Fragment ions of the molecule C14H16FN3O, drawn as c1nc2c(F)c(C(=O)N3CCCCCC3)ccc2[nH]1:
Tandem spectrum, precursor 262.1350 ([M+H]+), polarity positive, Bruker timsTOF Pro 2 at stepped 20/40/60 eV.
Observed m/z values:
108.0247 234
126.0918 23 C7H12NO+
135.0360 388 C7H4FN2+
163.0309 999 C8H4FN2O+
262.1357 887 C14H17FN3O+
